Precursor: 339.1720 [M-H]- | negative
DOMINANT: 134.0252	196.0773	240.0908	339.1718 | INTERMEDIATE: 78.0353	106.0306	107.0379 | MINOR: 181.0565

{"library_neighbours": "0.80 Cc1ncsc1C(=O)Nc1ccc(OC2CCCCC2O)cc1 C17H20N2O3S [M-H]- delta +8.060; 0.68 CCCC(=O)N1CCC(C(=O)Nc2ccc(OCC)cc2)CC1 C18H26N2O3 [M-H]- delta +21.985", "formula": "C20H24N2O3", "fragments": "240.0908 C14H12N2O2-, 134.0252 C7H4NO2-, 107.0379 C6H5NO-, 106.0306 C6H4NO-, 78.0353 C5H4N-", "name": "N-{4-[(oxan-4-yl)methoxy]phenyl}-3-(pyridin-3-yl)propanamide", "smiles": "O=C(CCc1cccnc1)Nc1ccc(OCC2CCOCC2)cc1", "instrument": "Bruker timsTOF Pro 2", "collision_energy": "20/40/60 eV combined", "ccs": "198.4"}
